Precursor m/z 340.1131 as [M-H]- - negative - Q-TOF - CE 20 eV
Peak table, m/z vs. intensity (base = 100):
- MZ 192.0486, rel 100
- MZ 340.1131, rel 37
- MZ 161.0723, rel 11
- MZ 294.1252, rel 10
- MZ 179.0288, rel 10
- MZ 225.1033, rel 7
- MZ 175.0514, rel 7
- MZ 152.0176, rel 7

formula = C18H19N3O2S
precursor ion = C18H18N3O2S-
smiles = Cc1cccc(NC(=O)C2CSCN2C(=O)c2ccc(C)nc2)c1
